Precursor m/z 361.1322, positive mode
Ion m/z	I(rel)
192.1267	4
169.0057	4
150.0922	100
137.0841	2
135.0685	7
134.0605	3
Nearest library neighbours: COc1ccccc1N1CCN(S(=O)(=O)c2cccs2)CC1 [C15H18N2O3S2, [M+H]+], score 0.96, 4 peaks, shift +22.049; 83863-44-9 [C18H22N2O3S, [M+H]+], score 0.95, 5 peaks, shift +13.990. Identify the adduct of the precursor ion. [M+H]+. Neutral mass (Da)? 360.1241. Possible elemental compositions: C19H21ClN2O3 (+2.4 ppm), C9H19ClF2N8O3 (+3.5 ppm), C16H25Cl2F3O (+4.1 ppm), C17H18ClFN6 (-4.5 ppm), C14H30Cl2N2S2 (+6.0 ppm); 100 CHNOPSFCl formulas within 10 ppm. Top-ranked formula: C19H21ClN2O3. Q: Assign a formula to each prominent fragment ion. 169.0057 C8H6ClO2+, 150.0922 C9H12NO+. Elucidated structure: COc1ccccc1N1CCN(Cc2ccc(C(=O)O)c(Cl)c2)CC1. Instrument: Bruker timsTOF Pro 2. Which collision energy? 40 eV. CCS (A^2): 192.2.
